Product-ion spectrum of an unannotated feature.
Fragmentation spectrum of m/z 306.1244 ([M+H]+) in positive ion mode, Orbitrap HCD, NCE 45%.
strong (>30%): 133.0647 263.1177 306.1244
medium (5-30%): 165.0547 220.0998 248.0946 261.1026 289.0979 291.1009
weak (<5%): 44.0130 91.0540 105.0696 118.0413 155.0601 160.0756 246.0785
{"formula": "C18H15N3O2", "groups": "amide, methoxy, benzene ring, pyrimidine", "smiles": "COc1ccc(-c2ccnc(-c3ccc(C(N)=O)cc3)n2)cc1"}
